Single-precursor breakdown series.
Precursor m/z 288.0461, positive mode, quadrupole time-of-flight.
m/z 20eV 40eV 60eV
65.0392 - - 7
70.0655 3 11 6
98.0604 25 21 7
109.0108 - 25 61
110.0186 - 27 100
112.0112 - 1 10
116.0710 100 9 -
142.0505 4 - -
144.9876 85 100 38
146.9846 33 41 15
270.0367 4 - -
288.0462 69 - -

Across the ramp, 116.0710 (C5H10NO2+) is the base peak at the low end and 110.0186 (C6H6S+) at the high end.
{"adduct": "[M+H]+", "fragments": "144.9876 C6H6ClS+; 116.0710 C5H10NO2+; 110.0186 C6H6S+; 109.0108 C6H5S+; 98.0604 C5H8NO+; 70.0655 C4H8N+", "formula": "C12H14ClNO3S", "smiles": "CC(C(=O)N1CCC(C(=O)O)C1)c1ccc(Cl)s1", "name": "1-[2-(5-chlorothiophen-2-yl)propanoyl]pyrrolidine-3-carboxylic acid"}
